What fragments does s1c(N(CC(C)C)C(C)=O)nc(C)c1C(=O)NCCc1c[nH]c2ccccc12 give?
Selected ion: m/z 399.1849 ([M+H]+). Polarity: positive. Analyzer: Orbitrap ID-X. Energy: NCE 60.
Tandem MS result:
mz,intensity,formula
57.070,73,C4H9+
91.054,33,
114.000,23,
141.012,836,C5H5N2OS+
144.081,125,C10H10N+
167.086,34,
197.074,999,C9H13N2OS+
234.092,21,
